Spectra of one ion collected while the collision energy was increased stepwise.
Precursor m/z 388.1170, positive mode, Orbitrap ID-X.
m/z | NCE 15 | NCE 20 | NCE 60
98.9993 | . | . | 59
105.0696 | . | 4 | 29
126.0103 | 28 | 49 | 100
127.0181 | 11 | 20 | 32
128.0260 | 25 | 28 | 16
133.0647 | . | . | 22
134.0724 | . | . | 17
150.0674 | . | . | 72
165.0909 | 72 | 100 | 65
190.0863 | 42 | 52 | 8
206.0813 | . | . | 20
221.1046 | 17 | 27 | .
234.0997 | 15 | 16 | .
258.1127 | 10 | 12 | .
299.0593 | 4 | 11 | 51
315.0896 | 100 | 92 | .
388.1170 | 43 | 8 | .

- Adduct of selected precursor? [M+H]+
- Neutral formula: C18H18ClN5O3
- Propose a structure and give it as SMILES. COc1ccc(CCNC(=O)c2nnn(-c3ccc(Cl)cc3)n2)cc1OC
